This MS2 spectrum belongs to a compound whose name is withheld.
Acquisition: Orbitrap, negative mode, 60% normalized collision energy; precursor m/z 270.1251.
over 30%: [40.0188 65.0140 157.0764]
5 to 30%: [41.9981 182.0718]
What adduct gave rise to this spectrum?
[M-H]-
Based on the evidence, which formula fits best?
C15H17N3O2
Proposed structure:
Cc1ccc(-c2cc(C(=O)NC3(CO)CC3)[nH]n2)cc1
